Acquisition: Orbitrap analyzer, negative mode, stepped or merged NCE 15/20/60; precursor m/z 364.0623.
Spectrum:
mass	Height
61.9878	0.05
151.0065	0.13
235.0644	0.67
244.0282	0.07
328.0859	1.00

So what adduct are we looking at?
[M+Cl]-
What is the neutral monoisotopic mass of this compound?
329.0931
Possible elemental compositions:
C16H16N3O3P (-0.1 ppm), C17H16ClN3O2 (-0.6 ppm), C15H12FN5O3 (+1.5 ppm); 28 CHNOPSFCl formulas within 5 ppm
Elemental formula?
C17H16ClN3O2
Which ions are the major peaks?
328.0859 C17H15ClN3O2-; 244.0282 C12H7ClN3O-
Structure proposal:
CCCCC(=O)Nc1ccc(-c2nc3ncccc3o2)c(Cl)c1
Name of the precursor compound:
N-(3-chloro-4-[1,3]oxazolo[4,5-b]pyridin-2-ylphenyl)pentanamide
